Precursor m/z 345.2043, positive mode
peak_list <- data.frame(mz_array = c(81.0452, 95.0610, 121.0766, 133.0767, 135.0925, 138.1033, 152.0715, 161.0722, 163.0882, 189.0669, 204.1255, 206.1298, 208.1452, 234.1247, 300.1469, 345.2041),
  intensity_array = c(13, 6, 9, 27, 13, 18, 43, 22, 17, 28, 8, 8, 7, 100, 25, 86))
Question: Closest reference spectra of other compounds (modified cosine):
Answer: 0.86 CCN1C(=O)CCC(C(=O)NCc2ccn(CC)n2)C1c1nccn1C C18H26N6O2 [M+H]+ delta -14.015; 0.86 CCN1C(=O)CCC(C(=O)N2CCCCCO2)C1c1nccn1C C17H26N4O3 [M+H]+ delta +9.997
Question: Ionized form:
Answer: [M+H]+
Question: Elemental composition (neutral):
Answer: C17H24N6O2
Question: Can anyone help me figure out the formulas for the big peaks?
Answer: 300.1469 C15H18N5O2+; 234.1247 C12H16N3O2+; 189.0669 C10H9N2O2+; 163.0882 C9H11N2O+; 161.0722 C9H9N2O+; 152.0715 C8H10NO2+; 138.1033 C7H12N3+; 133.0767 C8H9N2+
Question: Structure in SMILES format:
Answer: CCN1C(=O)CCC(C(=O)N(C)Cc2cc[nH]n2)C1c1nccn1C
Question: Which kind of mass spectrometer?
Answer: Bruker timsTOF Pro 2
Question: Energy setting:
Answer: 20/40/60 eV combined
Question: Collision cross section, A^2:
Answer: 177.8
